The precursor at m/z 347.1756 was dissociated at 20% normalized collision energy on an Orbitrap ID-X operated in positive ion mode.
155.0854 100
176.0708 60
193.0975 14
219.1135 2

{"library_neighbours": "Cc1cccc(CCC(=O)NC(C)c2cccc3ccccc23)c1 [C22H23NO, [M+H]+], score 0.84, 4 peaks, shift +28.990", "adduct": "[M+H]+", "formula": "C22H22N2O2", "fragments": "193.0975 C10H13N2O2+; 176.0708 C10H10NO2+; 155.0854 C12H11+", "name": "PLpro inhibitor", "smiles": "CC(=O)Nc1ccc(C)c(C(=O)NC(C)c2cccc3ccccc23)c1"}
